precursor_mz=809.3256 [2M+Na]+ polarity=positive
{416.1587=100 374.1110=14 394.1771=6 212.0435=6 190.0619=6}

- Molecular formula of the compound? C22H23N3O4
- Composition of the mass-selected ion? C44H46N6NaO8+
- What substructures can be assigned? ester; amide; benzene ring; pyridine; pyrimidine
- Propose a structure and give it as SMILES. Cc1ccc(C(CC(=O)OC(C)C)NC(=O)c2cnc3ccccn3c2=O)cc1
- Which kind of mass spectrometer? Bruker timsTOF Pro 2
- Energy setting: stepped 20/40/60 eV
